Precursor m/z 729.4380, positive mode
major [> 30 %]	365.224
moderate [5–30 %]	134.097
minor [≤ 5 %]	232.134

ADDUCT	[2M+H]+
NEUTRAL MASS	364.2151
FORMULA	C23H28N2O2
PRECURSOR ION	C46H57N4O4+
RDBE	11
SMILES	c1(C)cccc(C(C)C)c1NC(=O)C1CC(=O)N(c2cccc(C)c2C)C1
INSTRUMENT	Bruker timsTOF Pro 2
COLLISION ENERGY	40 eV
CCS	268.2
